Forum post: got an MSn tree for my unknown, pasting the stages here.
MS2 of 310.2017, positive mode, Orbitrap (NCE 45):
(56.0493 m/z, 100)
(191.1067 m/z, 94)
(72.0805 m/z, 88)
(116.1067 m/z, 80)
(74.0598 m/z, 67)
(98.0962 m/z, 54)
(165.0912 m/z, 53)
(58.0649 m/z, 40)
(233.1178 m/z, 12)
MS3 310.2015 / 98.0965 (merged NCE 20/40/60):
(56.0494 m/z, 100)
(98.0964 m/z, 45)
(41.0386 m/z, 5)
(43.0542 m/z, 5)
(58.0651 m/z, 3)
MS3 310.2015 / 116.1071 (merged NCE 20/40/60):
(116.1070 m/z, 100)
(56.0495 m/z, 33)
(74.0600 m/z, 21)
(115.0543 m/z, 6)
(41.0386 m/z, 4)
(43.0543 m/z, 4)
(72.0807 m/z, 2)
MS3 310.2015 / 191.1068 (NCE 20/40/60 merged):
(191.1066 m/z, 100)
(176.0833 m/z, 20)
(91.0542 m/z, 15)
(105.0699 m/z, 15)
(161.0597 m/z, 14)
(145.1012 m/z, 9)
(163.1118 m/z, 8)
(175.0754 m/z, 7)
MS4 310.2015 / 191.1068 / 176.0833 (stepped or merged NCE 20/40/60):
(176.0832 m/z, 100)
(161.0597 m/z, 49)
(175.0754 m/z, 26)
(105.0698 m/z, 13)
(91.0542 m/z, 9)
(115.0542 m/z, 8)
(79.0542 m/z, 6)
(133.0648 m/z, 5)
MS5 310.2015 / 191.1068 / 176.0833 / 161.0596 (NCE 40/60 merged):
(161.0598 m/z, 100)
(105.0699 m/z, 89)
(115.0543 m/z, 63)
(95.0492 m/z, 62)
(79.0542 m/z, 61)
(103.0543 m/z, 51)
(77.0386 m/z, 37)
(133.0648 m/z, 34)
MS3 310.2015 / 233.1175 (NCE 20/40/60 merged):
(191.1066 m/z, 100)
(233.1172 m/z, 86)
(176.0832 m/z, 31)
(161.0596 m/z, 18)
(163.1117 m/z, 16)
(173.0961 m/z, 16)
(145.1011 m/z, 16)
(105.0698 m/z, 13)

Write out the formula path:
C17H28NO4+, minus C11H16O4 gives C6H12N+
C17H28NO4+, minus C11H14O3 gives C6H14NO+
C17H28NO4+, minus C5H13NO2 gives C12H15O2+, minus CH3 gives C11H12O2+, minus CH3 gives C10H9O2+
C17H28NO4+, minus C3H11NO gives C14H17O3+
What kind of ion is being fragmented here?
[M+H]+
Proposed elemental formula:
C17H27NO4
Assign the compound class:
Phenol esters
Candidate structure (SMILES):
O=C(C)Oc1c(C)cc(OCC(O)CNC(C)C)c(C)c1C
Name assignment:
Metipranolol
